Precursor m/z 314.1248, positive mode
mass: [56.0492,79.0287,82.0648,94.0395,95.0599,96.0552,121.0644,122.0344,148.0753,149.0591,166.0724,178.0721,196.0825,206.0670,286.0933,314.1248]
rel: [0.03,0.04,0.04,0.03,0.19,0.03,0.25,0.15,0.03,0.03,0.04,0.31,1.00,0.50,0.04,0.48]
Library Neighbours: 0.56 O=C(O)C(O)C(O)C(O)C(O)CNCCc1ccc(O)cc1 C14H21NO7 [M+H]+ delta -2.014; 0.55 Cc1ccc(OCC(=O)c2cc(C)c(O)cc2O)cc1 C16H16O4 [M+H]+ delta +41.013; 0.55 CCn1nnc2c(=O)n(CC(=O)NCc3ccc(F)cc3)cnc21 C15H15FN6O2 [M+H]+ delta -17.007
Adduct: [M+H]+
Candidate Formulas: C15H15N5O3 (+0.1 ppm), C11H20FNO8 (+0.7 ppm), C13H17F2N5S (+0.8 ppm), C11H19F3N3O2P (+2.6 ppm), C10H18F3N5OS (-2.8 ppm); 18 CHNOPSFCl formulas within 5 ppm
Formula: C15H15N5O3
Fragments: 286.0933 C13H12N5O3+, 206.0670 C8H8N5O2+, 178.0721 C7H8N5O+, 166.0724 C6H8N5O+, 121.0644 C8H9O+
Smiles: n1(CC(=O)c2ccc(OC)cc2)cnc2c(nnn2CC)c1=O
Instrument: Orbitrap ID-X
Collision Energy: NCE 30%
